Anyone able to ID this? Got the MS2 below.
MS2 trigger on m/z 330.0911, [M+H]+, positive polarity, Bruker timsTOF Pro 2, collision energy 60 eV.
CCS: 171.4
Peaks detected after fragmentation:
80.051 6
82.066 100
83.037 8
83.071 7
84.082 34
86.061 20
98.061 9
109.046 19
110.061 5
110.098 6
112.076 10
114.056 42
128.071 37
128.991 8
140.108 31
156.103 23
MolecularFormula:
C15H17ClFNO4
Annotation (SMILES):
CC(Oc1ccc(F)cc1Cl)C(=O)N1CCC(C(=O)O)CC1
